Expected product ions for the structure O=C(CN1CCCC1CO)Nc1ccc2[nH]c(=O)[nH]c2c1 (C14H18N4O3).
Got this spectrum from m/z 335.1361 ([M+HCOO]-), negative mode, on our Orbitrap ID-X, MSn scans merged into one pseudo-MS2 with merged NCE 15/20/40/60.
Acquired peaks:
strong (>30%): 148.0516 289.1306
medium (5-30%): 41.9983 120.0566 147.0437
weak (<5%): 81.0456
